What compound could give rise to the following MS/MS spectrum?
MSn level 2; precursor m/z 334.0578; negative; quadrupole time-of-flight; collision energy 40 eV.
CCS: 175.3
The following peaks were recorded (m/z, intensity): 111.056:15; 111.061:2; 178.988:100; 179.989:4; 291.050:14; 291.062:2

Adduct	[M-H]-
Fragments	291.050 C12H11ClF3N2O-; 178.988 C7H3ClF3-; 111.056 C5H7N2O-
Neutral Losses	CHNO (isocyanic acid) to 291.050
Formula	C13H13ClF3N3O2
Groups	amide; urea; benzene ring; pyrrolidine; trifluoromethyl; aryl chloride
Smiles	NC(=O)N1CCC(NC(=O)c2cc(Cl)cc(C(F)(F)F)c2)C1
